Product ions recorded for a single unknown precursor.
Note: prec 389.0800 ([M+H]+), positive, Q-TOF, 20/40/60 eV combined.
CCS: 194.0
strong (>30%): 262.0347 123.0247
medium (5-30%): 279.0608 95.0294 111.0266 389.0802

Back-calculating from [M+H]+, 389.0800 - 1.0073 yields a neutral mass of 388.0727 Da.
Taking C19H17FN2O2S2 from the 208 candidates at 10 ppm (+3.0 ppm error, RDBE 12).
Assign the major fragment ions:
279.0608 C13H12FN2O2S+, loss of C6H6S
123.0247 C7H4FO+, loss of C12H14N2OS2
111.0266 C6H7S+, loss of C13H11FN2O2S
95.0294 C6H4F+, loss of C13H14N2O2S2
Structural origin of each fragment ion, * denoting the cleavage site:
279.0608 *NC(=O)c1sc(NC(=O)c2cccc(F)c2)cc1C
123.0247 *C(=O)c1cccc(F)c1
111.0266 *CCc1cccs1
95.0294 *c1cccc(F)c1
Formula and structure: C19H17FN2O2S2; Cc1cc(NC(=O)c2cccc(F)c2)sc1C(=O)NCCc1cccs1
